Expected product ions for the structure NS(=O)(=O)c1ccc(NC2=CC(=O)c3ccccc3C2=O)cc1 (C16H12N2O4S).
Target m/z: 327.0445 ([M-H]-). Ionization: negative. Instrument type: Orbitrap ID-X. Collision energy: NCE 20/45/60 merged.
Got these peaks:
# 30-100%
145.029, 327.043
# 5-30%
246.055, 247.063, 248.071
# 0-5%
77.965, 262.050
